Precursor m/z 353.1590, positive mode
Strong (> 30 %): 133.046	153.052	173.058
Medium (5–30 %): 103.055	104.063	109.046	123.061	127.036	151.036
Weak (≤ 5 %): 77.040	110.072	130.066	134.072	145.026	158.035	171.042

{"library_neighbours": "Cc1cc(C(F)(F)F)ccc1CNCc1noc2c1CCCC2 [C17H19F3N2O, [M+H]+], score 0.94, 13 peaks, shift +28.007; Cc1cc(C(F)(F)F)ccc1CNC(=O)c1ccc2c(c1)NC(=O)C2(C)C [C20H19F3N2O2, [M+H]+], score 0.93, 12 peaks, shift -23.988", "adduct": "[M+H]+", "neutral_mass": "352.1511", "candidate_formulas": "C12H25N4O6P (+1.6 ppm), C17H19F3N4O (+1.8 ppm), C15H16N10O (+2.5 ppm), C10H24F3N4O4P (+8.5 ppm); 61 CHNOPSFCl formulas within 10 ppm", "formula": "C17H19F3N4O", "fragments": "173.058 C9H8F3+; 171.042 C9H6F3+", "smiles": "Cc1cc(C(F)(F)F)ccc1CNC1CCN(c2cnn(C)c2)C1=O", "instrument": "Bruker timsTOF Pro 2", "collision_energy": "60 eV", "ccs": "188.8"}
